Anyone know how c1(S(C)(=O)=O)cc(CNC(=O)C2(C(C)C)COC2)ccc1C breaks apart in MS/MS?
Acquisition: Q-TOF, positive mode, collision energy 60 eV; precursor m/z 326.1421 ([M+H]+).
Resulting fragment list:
77.0394;100 C6H5+
104.0626;97 C8H8+
103.0549;95 C8H7+
91.0549;76 C7H7+
78.0467;46 C6H6+
183.0478;44 C9H11O2S+
120.0575;15 C8H8O+
102.0467;12 C8H6+
117.0700;4
69.0705;2 C5H9+
115.0552;2
Ion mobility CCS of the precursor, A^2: 176.8
